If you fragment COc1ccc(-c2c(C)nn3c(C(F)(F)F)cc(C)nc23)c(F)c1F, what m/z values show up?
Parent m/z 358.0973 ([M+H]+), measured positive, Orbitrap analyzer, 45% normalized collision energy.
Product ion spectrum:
[286.0535:1.00] [302.0482:0.39] [317.0721:0.97] [343.0746:0.28][C15H10F5N3O+] [358.0985:0.23][C16H13F5N3O+]
